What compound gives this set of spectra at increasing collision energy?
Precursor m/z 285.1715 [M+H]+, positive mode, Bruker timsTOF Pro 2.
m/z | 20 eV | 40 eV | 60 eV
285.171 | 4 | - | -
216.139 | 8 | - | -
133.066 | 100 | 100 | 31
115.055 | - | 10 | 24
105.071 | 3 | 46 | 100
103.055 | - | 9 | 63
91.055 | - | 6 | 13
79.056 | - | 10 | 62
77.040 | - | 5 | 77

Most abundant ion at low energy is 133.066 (C9H9O+); at high energy it is 105.071 (C8H9+).
Q: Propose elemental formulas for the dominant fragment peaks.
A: 133.066 C9H9O+, 115.055 C9H7+, 105.071 C8H9+, 103.055 C8H7+, 91.055 C7H7+, 79.056 C6H7+, 77.040 C6H5+
Q: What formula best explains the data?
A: C16H20N4O
Q: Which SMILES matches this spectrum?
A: CCc1ccccc1C(=O)N1CCC(n2ccnn2)CC1
